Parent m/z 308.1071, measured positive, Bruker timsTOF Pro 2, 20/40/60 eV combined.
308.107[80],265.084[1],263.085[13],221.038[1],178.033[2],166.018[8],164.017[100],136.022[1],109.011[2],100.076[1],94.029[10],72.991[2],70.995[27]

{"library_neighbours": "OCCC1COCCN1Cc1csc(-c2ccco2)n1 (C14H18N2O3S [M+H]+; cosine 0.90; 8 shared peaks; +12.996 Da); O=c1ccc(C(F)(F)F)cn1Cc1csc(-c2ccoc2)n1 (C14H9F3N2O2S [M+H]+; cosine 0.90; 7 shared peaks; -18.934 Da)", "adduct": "[M+H]+", "neutral_mass": "307.0991", "candidate_formulas": "C14H14F5NO (+0.9 ppm), C9H12F3N7O2 (-2.1 ppm), C14H17N3O3S (+2.5 ppm), C11H16ClF2N5O (-4.3 ppm), C9H18ClN7OS (+5.3 ppm); 45 CHNOPSFCl formulas within 10 ppm", "formula": "C14H17N3O3S", "groups": "amide, tertiary amine, morpholine, furan, thiazole", "smiles": "n1c(CN2CC(C)OC(C(N)=O)C2)csc1-c1ccoc1"}
